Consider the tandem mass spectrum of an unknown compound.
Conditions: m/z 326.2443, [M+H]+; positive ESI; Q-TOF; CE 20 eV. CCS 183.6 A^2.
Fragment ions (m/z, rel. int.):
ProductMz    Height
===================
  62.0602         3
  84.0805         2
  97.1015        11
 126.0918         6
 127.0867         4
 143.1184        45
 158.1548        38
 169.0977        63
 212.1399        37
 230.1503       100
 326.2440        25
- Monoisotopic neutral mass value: 325.2365
- Precursor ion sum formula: C17H32N3O3+
- Formula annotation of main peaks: 230.1503 C10H20N3O3+, 212.1399 C10H18N3O2+, 169.0977 C8H13N2O2+, 158.1548 C9H20NO+, 143.1184 C7H15N2O+, 127.0867 C6H11N2O+, 126.0918 C7H12NO+, 97.1015 C7H13+
- Assignment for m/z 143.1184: C7H15N2O+
- Which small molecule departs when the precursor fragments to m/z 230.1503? C7H12
- Elemental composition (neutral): C17H31N3O3
- Rings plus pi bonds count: 4
- Key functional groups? amide; urea; piperidine
- Any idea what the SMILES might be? CC(=O)N1CCC(NC(=O)NCCOC2CCCCC2C)CC1
